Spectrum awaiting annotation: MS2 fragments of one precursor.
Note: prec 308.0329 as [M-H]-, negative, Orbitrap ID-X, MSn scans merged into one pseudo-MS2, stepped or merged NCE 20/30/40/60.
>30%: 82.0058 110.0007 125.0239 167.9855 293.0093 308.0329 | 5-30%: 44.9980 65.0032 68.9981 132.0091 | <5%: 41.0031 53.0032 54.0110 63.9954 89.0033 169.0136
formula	C14H12ClNO5
smiles	COc1ccc(NC(=O)c2cc(=O)c(OC)co2)cc1Cl
name	N-(3-chloro-4-methoxyphenyl)-5-methoxy-4-oxo-4H-pyran-2-carboxamide
